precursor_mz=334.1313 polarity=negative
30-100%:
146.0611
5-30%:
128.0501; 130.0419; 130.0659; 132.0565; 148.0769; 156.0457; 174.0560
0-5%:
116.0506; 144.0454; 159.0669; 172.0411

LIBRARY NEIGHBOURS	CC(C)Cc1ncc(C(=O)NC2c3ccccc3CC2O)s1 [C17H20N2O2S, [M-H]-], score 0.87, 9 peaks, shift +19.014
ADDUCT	[M-H]-
CANDIDATE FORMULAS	C10H19ClFN9O (+0.2 ppm), C18H17N5O2 (+1.0 ppm), C16H22N3O3P (-3.9 ppm), C11H22FN7S2 (+7.0 ppm); 49 CHNOPSFCl formulas within 10 ppm
FORMULA	C18H17N5O2
FRAGMENTS	174.0560 C10H8NO2-; 146.0611 C9H8NO-; 130.0659 C9H8N-
GROUPS	alcohol, urea, benzene ring, pyridine, pyrazole
SMILES	c1ccnc(-n2cc(NC(=O)NC3c4ccccc4CC3O)cn2)c1
NAME	3-(2-hydroxy-2,3-dihydro-1H-inden-1-yl)-1-[1-(pyridin-2-yl)-1H-pyrazol-4-yl]urea
INSTRUMENT	Bruker timsTOF Pro 2
COLLISION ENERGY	40 eV
CCS	186.7
